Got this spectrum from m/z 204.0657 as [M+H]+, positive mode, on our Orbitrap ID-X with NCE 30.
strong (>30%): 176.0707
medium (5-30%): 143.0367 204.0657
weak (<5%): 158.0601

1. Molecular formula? C11H9NO3
2. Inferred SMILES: COc1nc(C(=O)O)cc2ccccc12
3. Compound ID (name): 1-methoxyisoquinoline-3-carboxylic acid
